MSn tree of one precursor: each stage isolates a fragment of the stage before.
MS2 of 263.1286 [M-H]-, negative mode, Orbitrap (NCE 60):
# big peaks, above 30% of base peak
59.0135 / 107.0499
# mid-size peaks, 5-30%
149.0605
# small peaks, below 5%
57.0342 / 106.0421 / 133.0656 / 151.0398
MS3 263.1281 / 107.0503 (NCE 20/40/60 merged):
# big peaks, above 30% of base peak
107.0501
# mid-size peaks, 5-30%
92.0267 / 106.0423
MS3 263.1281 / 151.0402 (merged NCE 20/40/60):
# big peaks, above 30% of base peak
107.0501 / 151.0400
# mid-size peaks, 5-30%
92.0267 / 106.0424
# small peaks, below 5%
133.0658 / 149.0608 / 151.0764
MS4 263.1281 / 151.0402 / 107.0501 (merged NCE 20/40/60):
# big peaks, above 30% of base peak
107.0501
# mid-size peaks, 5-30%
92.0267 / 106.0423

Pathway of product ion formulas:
C15H19O4-, minus C8H12O3 gives C7H7O-
FORMULA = C15H20O4
NP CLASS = Terpenoids; Meroterpenoids
SMILES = Cc1ccc(C(C)(O)C(=O)C=CC(C)(C)O)c(O)c1
NAME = Ligustiphenol
